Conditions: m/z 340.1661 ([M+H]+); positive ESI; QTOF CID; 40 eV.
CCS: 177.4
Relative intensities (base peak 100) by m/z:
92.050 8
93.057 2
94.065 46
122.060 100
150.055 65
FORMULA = C19H21N3O3
SMILES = Cc1ccn(CC(=O)NC2CC(C)N(c3ccccc3)C2=O)c(=O)c1
